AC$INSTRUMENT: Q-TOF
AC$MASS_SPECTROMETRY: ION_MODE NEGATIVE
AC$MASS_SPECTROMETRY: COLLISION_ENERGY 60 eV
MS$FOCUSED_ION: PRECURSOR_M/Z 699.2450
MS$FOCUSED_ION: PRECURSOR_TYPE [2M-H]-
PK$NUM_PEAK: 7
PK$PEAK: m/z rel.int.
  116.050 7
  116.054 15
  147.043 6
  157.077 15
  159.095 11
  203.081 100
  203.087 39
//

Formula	C20H18N2O4
Smiles	O=C(O)C(Cc1c[nH]c2ccccc12)NC(=O)C1COc2ccccc21
